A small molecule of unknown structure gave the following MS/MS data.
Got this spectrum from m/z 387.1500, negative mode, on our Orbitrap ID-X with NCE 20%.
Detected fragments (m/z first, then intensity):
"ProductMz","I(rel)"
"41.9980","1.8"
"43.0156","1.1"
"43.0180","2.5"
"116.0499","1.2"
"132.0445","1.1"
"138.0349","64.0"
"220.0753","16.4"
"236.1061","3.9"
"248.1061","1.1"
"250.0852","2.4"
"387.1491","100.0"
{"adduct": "[M-H]-", "formula": "C24H21FN2O2", "groups": "amide; methoxy; benzene ring; indole; aryl fluoride", "smiles": "COc1ccc(C(CNC(=O)c2ccc(F)cc2)c2c[nH]c3ccccc23)cc1"}
